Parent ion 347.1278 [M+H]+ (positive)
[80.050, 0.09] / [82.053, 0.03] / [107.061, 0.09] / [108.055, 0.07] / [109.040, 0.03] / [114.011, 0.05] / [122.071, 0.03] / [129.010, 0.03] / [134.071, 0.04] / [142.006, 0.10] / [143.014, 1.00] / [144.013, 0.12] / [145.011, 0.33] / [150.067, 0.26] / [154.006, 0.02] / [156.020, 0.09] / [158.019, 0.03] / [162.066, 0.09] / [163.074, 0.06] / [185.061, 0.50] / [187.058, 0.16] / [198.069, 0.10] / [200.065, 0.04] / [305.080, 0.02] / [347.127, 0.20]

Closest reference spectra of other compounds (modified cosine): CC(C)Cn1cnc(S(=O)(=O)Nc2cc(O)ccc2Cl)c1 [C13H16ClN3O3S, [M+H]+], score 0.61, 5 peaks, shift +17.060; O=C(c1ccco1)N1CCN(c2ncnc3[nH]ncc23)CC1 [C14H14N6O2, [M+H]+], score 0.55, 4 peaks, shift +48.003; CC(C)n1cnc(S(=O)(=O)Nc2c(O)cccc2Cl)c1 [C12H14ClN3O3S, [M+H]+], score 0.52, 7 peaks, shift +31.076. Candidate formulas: C17H19ClN4O2 (+2.5 ppm), C9H23ClN6O4S (+4.4 ppm), C14H23ClN4O2S (-7.2 ppm); 87 CHNOPSFCl formulas within 10 ppm. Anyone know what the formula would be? C17H19ClN4O2. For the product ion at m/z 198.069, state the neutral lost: C7H7N3O. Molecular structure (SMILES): CCCOc1ccc(Cl)cc1NCc1cc(-c2cnn(C)c2)no1. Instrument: Bruker timsTOF Pro 2. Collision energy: 20/40/60 eV combined. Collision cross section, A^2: 189.3.
